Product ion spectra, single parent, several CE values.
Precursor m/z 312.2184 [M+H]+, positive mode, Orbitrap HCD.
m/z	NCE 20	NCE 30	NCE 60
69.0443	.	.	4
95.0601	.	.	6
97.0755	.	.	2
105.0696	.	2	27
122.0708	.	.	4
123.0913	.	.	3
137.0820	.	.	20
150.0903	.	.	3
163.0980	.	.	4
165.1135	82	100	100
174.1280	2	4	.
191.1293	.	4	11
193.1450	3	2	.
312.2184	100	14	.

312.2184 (C18H26N5+) is most intense at low collision energy but is overtaken by 165.1135 (C8H13N4+) at high collision energy.
Question: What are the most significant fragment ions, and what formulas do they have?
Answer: 191.1293 C10H15N4+; 165.1135 C8H13N4+; 137.0820 C6H9N4+; 105.0696 C8H9+
Question: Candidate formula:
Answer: C18H25N5
Question: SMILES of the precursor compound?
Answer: C1CN(c2nccc(NCC)n2)CCN1CCc1ccccc1
